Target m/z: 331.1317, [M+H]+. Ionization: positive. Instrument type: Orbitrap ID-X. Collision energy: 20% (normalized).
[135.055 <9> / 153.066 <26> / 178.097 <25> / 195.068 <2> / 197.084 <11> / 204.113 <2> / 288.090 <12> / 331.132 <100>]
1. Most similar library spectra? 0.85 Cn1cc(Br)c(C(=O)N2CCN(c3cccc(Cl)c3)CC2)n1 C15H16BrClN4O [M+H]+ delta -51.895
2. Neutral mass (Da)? 330.1247
3. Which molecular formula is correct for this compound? C17H19ClN4O
4. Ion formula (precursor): C17H20ClN4O+
5. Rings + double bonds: 10
6. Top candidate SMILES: O=C(c1cc(C2CC2)[nH]n1)N1CCN(c2ccc(Cl)cc2)CC1
7. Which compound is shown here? 1-(4-CHLOROPHENYL)-4-(3-CYCLOPROPYL-1H-PYRAZOLE-5-CARBONYL)PIPERAZINE
